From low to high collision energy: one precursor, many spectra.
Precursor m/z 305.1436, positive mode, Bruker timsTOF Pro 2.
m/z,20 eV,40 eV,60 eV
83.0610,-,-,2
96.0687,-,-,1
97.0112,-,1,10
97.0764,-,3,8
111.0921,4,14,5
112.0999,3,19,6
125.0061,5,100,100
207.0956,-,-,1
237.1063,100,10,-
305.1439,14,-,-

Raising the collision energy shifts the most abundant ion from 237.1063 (C12H17N2OS+) to 125.0061 (C6H5OS+).
1. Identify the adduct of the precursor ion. [M+H]+
2. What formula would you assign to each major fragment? 237.1063 C12H17N2OS+, 125.0061 C6H5OS+, 112.0999 C6H12N2+, 111.0921 C6H11N2+
3. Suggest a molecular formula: C15H20N4OS
4. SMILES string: c1(C(=O)N2CCN(CC)C(c3ncc[nH]3)C2)ccc(C)s1
